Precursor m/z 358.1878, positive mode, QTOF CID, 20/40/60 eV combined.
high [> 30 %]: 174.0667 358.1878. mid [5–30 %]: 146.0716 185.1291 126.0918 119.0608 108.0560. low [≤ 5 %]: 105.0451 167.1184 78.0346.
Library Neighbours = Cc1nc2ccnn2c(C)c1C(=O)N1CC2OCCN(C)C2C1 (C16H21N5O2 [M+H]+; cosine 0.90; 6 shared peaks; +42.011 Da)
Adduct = [M+H]+
Formula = C18H23N5O3
Fragments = 185.1291 C9H17N2O2+; 174.0667 C9H8N3O+; 146.0716 C8H8N3+; 126.0918 C7H12NO+; 119.0608 C7H7N2+
Smiles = CNC(=O)C12CCOCC1CN(C(=O)c1cnc3cc(C)nn3c1C)C2
